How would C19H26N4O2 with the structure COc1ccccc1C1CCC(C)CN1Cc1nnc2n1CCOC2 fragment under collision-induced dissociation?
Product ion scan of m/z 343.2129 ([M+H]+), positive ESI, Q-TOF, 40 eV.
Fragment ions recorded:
{peak_mz: 121.065 rel: 100.0 / peak_mz: 218.154 rel: 94.0 / peak_mz: 91.055 rel: 20.4 / peak_mz: 126.067 rel: 15.4 / peak_mz: 93.070 rel: 5.3 / peak_mz: 189.128 rel: 4.7 / peak_mz: 96.081 rel: 3.2 / peak_mz: 161.096 rel: 2.0}
